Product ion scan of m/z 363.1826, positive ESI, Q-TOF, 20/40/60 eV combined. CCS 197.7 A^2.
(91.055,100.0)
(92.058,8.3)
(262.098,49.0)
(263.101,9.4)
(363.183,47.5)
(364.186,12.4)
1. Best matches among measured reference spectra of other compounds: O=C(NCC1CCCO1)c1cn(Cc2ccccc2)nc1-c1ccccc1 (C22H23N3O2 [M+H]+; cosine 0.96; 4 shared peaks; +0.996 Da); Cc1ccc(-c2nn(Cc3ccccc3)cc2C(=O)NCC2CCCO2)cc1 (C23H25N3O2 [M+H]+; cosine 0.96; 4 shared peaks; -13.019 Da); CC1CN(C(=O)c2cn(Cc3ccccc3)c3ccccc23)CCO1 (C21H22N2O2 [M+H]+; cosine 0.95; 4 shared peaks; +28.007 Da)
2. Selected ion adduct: [M+H]+
3. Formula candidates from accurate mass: C21H22N4O2 (+2.9 ppm), C11H28FN4O6P (+6.3 ppm), C18H32ClO3P (-6.7 ppm); 63 CHNOPSFCl formulas within 10 ppm
4. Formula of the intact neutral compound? C21H22N4O2
5. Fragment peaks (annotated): 262.098 C16H12N3O+, 91.055 C7H7+
6. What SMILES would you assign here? O=C(NCC1CCCO1)c1cn(Cc2ccccc2)nc1-c1cccnc1
